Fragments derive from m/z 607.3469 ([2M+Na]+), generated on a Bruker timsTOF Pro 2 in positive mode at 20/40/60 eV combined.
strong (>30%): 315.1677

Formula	C16H24N2O3
Precursor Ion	C32H48N4NaO6+
